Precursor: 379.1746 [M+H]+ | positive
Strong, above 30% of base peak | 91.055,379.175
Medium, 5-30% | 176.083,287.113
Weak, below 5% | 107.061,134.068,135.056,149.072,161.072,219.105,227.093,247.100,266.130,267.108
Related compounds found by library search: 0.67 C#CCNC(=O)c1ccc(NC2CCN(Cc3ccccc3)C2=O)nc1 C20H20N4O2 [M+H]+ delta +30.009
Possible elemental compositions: C18H28F2O4S (-0.8 ppm), C19H21F3N4O (+1.5 ppm), C16H31ClF3O2P (-7.7 ppm); 87 CHNOPSFCl formulas within 10 ppm
Best-fit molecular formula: C19H21F3N4O
Molecular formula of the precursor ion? C19H22F3N4O+
What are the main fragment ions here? 287.113 C12H14F3N4O+; 267.108 C12H13F2N4O+; 176.083 C9H10N3O+; 149.072 C8H9N2O+; 91.055 C7H7+
Telltale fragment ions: 91.055 = benzyl/tropylium
Structure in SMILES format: Cc1oc2nc(CN(CCC(F)(F)F)Cc3ccccc3)nc(N)c2c1C
Instrument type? Bruker timsTOF Pro 2
Which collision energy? 20/40/60 eV combined
CCS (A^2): 185.8
